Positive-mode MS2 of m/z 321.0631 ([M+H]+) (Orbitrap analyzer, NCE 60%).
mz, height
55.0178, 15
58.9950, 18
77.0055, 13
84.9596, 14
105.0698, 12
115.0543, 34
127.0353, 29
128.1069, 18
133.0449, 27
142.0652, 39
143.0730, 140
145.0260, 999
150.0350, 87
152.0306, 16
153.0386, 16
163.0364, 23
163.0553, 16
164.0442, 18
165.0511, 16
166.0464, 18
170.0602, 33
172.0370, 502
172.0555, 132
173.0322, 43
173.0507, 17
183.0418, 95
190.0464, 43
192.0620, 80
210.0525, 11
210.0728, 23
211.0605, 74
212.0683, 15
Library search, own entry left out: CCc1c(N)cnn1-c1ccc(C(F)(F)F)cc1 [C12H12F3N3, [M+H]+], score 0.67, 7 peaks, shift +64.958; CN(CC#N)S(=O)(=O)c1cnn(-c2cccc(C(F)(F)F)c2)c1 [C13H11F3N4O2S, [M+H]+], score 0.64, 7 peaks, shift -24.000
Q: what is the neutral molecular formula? C11H11F3N4O2S
Structure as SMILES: NS(=O)(=O)CCc1cn(-c2ccccc2C(F)(F)F)nn1
